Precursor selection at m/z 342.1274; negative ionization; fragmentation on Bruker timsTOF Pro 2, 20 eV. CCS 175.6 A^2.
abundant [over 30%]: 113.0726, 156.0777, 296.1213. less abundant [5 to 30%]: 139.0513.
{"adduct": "[M+HCOO]-", "formula": "C14H17F2N3O2", "name": "N-cyclopropyl-2-({[2-(2,3-difluorophenyl)ethyl]carbamoyl}amino)acetamide", "smiles": "Fc1cccc(CCNC(=O)NCC(=O)NC2CC2)c1F"}
